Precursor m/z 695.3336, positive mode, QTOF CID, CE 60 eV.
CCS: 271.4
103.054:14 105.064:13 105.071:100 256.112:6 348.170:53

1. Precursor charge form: [2M+H]+
2. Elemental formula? C21H21N3O2
3. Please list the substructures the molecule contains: amide, aniline nitrogen, benzene ring, pyridine
4. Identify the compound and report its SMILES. Cc1cc(=O)[nH]cc1C(=O)Nc1ccc(NCCc2ccccc2)cc1
5. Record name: 4-methyl-6-oxo-N-{4-[(2-phenylethyl)amino]phenyl}-1,6-dihydropyridine-3-carboxamide
